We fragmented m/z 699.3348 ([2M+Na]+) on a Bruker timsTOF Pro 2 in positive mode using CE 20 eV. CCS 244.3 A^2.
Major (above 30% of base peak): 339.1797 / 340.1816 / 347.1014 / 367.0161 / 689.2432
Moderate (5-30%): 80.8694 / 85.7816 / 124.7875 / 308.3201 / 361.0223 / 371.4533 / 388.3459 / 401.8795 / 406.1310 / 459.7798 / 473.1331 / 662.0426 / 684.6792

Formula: C19H22N4O2
Precursor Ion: C38H44N8NaO4+
